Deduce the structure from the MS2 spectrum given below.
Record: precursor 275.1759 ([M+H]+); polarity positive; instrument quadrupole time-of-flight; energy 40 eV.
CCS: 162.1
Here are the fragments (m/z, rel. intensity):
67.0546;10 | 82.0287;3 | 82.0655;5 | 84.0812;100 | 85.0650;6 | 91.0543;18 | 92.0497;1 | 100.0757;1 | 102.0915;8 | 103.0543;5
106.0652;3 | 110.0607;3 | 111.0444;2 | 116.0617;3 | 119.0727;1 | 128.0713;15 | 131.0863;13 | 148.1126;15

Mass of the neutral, [M+H]+ basis: 275.1759 - 1.0073 = 274.1686 Da
8 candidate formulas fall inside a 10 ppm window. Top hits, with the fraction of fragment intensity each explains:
C16H22N2O2 +1.8 ppm, 100%
C13H23FN2O3 -2.4 ppm, 72%
C9H19FN8O +7.4 ppm, 90%
Looks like C16H22N2O2 is the answer: fragments fit, +1.8 ppm, RDBE 7.
Formulas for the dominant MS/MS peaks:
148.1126 C10H14N+, loss of C6H9NO2
131.0863 C10H11+, loss of C6H12N2O2
128.0713 C6H10NO2+, loss of C10H13N
102.0915 C5H12NO+, loss of C11H11NO
91.0543 C7H7+, loss of C9H16N2O2
85.0650 C5H9O+, loss of C11H14N2O
84.0812 C5H10N+, loss of C11H13NO2; tetrahydropyridinium (piperidine type)
82.0655 C5H8N+, loss of C11H15NO2
67.0546 C5H7+, loss of C11H16N2O2
Assigned: 3-hydroxy-N-[(1-phenylcyclopropyl)methyl]piperidine-1-carboxamide / C16H22N2O2 / O=C(NCC1(c2ccccc2)CC1)N1CCCC(O)C1
